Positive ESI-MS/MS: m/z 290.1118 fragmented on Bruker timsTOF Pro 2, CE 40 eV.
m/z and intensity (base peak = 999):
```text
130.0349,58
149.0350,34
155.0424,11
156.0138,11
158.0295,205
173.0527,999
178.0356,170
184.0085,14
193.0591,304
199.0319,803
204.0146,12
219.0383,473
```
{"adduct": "[M+H]+", "neutral_mass": "289.1038", "fragments": "219.0383 C8H6F3N2O2+; 199.0319 C8H5F2N2O2+; 193.0591 C7H8F3N2O+", "formula": "C12H14F3N3O2", "groups": "methoxy, urea, pyridine, trifluoromethyl", "smiles": "COc1cc(C(F)(F)F)ncc1NC(=O)NCC1CC1"}
